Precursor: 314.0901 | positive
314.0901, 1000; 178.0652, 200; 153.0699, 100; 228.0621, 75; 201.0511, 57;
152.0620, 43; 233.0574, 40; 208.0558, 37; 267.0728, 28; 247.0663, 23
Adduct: [M+H]+. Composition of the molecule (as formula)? C17H10F3N3. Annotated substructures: benzene ring; pyrazole; pyrimidine; trifluoromethyl. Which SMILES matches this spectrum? FC(F)(F)c1cc(-c2ccc3ccccc3c2)nc2ccnn12. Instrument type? Orbitrap ID-X. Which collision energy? merged NCE 20/60.
